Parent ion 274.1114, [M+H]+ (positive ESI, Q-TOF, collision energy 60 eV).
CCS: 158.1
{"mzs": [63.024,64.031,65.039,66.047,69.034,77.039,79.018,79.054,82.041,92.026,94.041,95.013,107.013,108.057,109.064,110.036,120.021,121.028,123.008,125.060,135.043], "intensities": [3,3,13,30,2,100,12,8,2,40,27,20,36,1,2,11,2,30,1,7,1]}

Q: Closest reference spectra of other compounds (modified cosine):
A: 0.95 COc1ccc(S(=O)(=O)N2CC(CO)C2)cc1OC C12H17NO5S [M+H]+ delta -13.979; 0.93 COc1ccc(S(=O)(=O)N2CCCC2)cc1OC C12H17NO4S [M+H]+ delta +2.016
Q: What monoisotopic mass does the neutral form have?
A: 273.1035
Q: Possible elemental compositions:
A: C12H17ClFN3O (-1.1 ppm), C12H19NO4S (+2.4 ppm), C8H19NO9 (-6.8 ppm), C12H20ClN3S (-9.2 ppm); 22 CHNOPSFCl formulas within 10 ppm
Q: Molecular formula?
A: C12H19NO4S
Q: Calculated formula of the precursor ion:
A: C12H20NO4S+
Q: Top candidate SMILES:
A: CCN(CC)S(=O)(=O)c1ccc(OC)c(OC)c1
